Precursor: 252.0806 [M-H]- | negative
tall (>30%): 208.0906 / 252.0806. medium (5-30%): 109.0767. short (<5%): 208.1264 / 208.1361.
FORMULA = C11H15N3O2S
FRAGMENTS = 208.0906 C10H14N3S-
NEUTRAL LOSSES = CO2 (carbon dioxide) to 208.0906
SMILES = O=C(O)C1CCCN(c2nc(C3CC3)ns2)C1
INSTRUMENT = Orbitrap ID-X
COLLISION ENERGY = NCE 20
